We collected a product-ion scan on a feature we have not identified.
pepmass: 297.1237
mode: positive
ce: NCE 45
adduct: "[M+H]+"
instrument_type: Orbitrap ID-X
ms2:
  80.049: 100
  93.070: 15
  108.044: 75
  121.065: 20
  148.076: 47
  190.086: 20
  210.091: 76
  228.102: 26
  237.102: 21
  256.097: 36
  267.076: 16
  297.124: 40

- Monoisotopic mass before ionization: 296.1161
- Product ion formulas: 267.076 C15H11N2O3+, 237.102 C15H13N2O+, 190.086 C11H12NO2+, 148.076 C9H10NO+, 108.044 C6H6NO+, 80.049 C5H6N+
- State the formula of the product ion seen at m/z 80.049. C5H6N+
- From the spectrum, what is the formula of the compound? C17H16N2O3
- Groups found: phenol; alcohol; benzene ring; pyridine
- Molecular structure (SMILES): Cc1noc(C)c1-c1cc(O)cc(C(O)c2cccnc2)c1
- Putative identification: OXFBD04
